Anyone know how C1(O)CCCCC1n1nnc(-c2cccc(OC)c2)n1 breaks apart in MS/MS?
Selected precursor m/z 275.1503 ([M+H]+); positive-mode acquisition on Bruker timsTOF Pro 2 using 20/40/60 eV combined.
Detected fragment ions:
(77.039 10) [C6H5+] (81.071 6) [C6H9+] (91.051 13) (108.057 26) [C5H6N3+] (120.057 9) [C6H6N3+] (134.060 58) (149.071 38) (177.078 100) [C8H9N4O+].
CCS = 167.3
